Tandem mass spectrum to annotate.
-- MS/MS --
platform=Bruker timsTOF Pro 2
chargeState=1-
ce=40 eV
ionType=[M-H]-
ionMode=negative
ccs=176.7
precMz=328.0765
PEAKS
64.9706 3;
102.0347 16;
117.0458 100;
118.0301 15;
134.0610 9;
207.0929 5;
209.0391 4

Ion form [M-H]-; neutral M computed as 328.0765 + 1.0073 = 329.0838.
Formula: C16H15N3O3S, +1.1 ppm, RDBE 11 (one of 70 candidates at 10 ppm).
Fragment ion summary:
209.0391 C9H9N2O2S-, loss of C7H5NO
134.0610 C8H8NO-, loss of C8H6N2O2S
118.0301 C7H4NO-, loss of C9H10N2O2S
117.0458 C7H5N2-, loss of C9H9NO3S
102.0347 C7H4N-, loss of C9H10N2O3S
64.9706 HO2S-, loss of C16H13N3O
Explained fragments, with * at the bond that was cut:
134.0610 *c1cccc(C(=O)NC)c1
118.0301 *NC(=O)c1cccc(*)c1
102.0347 *c1ccc(C#N)cc1
The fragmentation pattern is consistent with CNC(=O)c1cccc(CNS(=O)(=O)c2ccc(C#N)cc2)c1, formula C16H15N3O3S.
